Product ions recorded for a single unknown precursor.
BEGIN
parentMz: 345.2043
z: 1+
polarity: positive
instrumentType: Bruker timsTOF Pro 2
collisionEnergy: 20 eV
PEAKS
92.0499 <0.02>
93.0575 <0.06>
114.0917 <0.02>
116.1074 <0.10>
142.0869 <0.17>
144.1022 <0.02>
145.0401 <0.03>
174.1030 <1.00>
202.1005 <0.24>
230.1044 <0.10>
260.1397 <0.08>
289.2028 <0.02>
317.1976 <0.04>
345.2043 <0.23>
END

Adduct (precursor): [M+H]+. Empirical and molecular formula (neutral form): C17H24N6O2. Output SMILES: CCC(Nc1nnnn1-c1ccccc1)C(=O)N1CCOC(C)(C)C1. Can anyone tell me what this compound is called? 1-(2,2-dimethylmorpholin-4-yl)-2-[(1-phenyl-1H-1,2,3,4-tetrazol-5-yl)amino]butan-1-one.
